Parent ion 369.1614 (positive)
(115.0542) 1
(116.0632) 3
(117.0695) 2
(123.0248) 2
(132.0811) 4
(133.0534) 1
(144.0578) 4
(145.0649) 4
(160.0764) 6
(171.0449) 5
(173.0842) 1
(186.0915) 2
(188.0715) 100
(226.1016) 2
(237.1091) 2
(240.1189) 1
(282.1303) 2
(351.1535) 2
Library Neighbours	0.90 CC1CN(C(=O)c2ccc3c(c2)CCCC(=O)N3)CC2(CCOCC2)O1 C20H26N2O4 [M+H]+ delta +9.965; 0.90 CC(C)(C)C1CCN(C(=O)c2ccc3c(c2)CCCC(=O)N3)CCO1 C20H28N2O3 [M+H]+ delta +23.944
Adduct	[M+H]+
Neutral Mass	368.1536
Candidate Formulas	C15H27Cl2FN4O (-1.3 ppm), C21H21FN2O3 (+1.4 ppm), C16H21F5N2O2 (+4.9 ppm), C10H25N8O3PS (+9.0 ppm), C9H18F6N8O (+9.1 ppm); 85 CHNOPSFCl formulas within 10 ppm
Formula	C21H21FN2O3
Fragments	145.0649 C10H9O+; 132.0811 C9H10N+
Smiles	C1C(c2ccc(F)cc2)OCCN1C(=O)c1ccc2c(c1)CCCC(=O)N2
Instrument	Bruker timsTOF Pro 2
Collision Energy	40 eV
Ccs	286.3
